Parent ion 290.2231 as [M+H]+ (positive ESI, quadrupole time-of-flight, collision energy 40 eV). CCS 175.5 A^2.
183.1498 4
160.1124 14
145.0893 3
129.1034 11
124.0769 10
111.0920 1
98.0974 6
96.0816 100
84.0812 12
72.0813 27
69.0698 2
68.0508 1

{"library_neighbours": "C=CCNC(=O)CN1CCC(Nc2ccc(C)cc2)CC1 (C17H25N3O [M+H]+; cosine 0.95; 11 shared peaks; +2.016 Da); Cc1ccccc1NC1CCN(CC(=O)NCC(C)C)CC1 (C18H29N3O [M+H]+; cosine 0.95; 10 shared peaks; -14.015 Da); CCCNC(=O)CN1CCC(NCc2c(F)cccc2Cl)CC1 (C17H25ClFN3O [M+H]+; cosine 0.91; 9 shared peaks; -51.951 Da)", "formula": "C17H27N3O", "precursor_ion": "C17H28N3O+", "fragments": "183.1498 C10H19N2O+; 160.1124 C11H14N+; 129.1034 C6H13N2O+; 124.0769 C7H10NO+; 98.0974 C6H12N+; 96.0816 C6H10N+; 84.0812 C5H10N+; 72.0813 C4H10N+", "diagnostic_ions": "84.0812 = tetrahydropyridinium (piperidine type)", "smiles": "CCCNC(=O)CN1CCC(Nc2ccc(C)cc2)CC1"}
